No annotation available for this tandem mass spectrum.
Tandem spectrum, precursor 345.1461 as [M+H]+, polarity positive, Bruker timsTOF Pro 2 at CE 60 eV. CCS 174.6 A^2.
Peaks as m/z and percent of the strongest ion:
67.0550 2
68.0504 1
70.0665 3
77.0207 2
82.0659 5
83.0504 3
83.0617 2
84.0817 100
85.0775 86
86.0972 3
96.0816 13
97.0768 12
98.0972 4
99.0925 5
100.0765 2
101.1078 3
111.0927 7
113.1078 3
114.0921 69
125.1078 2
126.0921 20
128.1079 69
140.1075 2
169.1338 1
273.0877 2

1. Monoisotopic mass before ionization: 344.1381
2. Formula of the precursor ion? C13H24F3N2O3S+
3. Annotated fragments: 128.1079 C7H14NO+; 114.0921 C6H12NO+; 84.0817 C5H10N+
4. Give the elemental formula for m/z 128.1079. C7H14NO+
5. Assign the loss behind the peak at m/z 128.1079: C6H10F3NO2S
6. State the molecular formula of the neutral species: C13H23F3N2O3S
7. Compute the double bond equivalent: 2
8. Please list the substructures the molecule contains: tertiary amine, sulfonamide, piperazine, trifluoromethyl
9. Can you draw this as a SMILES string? CC1CN(C2CCOCC2)CCN1S(=O)(=O)CCC(F)(F)F
